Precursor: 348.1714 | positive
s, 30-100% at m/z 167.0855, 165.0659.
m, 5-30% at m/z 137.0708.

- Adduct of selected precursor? [M+H]+
- what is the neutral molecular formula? C21H21N3O2
- Identify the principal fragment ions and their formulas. 167.0855 C13H11+, 165.0659 C8H9N2O2+, 137.0708 C7H9N2O+
- Please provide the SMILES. c1cccc(C(NC(=O)C(C)n2nc(C)ccc2=O)c2ccccc2)c1
- Instrument: Orbitrap ID-X
- Collision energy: NCE 20
